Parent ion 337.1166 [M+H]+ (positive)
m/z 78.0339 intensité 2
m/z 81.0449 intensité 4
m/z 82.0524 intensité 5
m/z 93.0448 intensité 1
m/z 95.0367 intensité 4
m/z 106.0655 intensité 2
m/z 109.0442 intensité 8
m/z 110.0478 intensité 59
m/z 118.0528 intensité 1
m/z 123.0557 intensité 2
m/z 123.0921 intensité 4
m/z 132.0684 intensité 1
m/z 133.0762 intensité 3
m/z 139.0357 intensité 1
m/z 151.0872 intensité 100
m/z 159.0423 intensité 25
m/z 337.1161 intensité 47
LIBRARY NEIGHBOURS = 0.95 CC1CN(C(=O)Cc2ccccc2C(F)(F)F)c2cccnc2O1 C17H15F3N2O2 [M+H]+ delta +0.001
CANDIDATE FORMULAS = C17H15F3N2O2 (+2.3 ppm), C7H16F4N8OS (-3.2 ppm), C17H21ClN2OS (+9.0 ppm); 82 CHNOPSFCl formulas within 10 ppm
FORMULA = C17H15F3N2O2
SMILES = CC1CN(C(=O)Cc2ccc(C(F)(F)F)cc2)c2cccnc2O1
INSTRUMENT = Bruker timsTOF Pro 2
COLLISION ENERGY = stepped 20/40/60 eV
CCS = 173.1
